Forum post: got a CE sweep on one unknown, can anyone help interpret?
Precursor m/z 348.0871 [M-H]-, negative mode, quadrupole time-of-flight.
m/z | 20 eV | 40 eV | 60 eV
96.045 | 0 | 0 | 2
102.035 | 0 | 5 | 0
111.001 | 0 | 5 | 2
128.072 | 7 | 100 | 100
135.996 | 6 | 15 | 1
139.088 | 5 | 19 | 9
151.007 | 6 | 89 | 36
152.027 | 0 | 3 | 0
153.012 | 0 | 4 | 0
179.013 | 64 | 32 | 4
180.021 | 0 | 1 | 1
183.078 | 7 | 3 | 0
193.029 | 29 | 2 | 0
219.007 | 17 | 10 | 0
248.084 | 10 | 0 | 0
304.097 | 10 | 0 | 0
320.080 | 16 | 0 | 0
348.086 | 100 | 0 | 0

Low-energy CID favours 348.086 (C15H15ClN5O3-), whereas high-energy CID favours 128.072 (C6H10NO2-).
Q: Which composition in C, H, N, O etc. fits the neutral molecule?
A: C15H16ClN5O3
Q: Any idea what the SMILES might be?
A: N1(C(=O)Cn2nnc(-c3ccc(Cl)cc3)n2)CCCC(C(=O)O)C1
Q: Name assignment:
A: 1-{2-[5-(4-chlorophenyl)-2H-1,2,3,4-tetrazol-2-yl]acetyl}piperidine-3-carboxylic acid
